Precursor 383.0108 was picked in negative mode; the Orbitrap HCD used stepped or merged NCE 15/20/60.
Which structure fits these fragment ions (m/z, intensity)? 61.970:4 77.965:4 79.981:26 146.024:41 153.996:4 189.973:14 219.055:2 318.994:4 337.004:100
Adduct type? [M+HCOO]-
Give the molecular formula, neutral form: C14H11ClN2O4S
Functional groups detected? lactam; alcohol; sulfonamide; benzene ring; aryl chloride
SMILES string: c12ccccc1C(=O)NC2(O)c1ccc(Cl)c(S(N)(=O)=O)c1
Proposed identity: chlorthalidone
